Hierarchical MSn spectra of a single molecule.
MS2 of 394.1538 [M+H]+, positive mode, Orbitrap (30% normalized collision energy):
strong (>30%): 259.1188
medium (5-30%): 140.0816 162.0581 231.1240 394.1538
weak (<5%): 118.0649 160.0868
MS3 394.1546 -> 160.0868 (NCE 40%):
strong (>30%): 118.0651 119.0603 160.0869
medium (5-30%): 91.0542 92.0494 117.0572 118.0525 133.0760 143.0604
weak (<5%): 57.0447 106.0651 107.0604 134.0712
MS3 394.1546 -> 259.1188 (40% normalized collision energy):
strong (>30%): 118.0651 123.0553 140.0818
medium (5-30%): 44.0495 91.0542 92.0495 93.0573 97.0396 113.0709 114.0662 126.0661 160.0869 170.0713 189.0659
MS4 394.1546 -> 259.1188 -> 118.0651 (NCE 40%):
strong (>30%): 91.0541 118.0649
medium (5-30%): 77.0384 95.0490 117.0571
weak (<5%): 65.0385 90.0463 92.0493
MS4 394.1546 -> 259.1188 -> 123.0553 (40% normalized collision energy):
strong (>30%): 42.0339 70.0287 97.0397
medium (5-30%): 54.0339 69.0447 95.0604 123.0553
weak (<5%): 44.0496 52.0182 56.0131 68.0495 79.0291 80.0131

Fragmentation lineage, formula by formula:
C17H24N5O4S+ -(C8H14N2O4S)-> C9H10N3+
C17H24N5O4S+ -(C4H9NO2S)-> C13H15N4O2+ -(C5H7N3O2)-> C8H8N+
C17H24N5O4S+ -(C4H9NO2S)-> C13H15N4O2+ -(C7H8N2O)-> C6H7N2O+
Composition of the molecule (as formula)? C17H23N5O4S
Elucidated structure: CC1N=C(C(=O)NCCN2CCS(=O)(=O)CC2)NN(c2ccccc2)C1=O
